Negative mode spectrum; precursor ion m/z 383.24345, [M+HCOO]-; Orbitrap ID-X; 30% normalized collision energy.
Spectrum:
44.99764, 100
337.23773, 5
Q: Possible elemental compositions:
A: C18H36F2OS (-0.7 ppm), C20H34O4 (-1.4 ppm), C13H31FN6O3 (+3.2 ppm), C13H34N6O2S (-3.4 ppm), C11H28F2N10 (-4.1 ppm); 9 CHNOPSFCl formulas within 5 ppm
Q: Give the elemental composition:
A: C20H34O4
Q: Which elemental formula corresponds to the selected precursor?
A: C21H35O6-
Q: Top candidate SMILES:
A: CC1=CC(=O)C2C(C)(C)CCCC2(C)C1CCC(C)(O)C(O)CO
